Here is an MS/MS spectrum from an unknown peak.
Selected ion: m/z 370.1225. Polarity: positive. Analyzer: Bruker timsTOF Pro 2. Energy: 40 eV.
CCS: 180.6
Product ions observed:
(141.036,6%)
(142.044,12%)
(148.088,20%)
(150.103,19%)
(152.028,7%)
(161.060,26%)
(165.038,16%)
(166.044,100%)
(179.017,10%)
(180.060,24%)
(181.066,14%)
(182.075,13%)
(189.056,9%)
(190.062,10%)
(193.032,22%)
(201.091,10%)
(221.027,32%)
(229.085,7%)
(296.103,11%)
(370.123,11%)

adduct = [M+H]+
formula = C19H19N3O3S
smiles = Cc1c(O)ccc2c(CSc3nnc(C4CC4)n3C3CC3)cc(=O)oc12
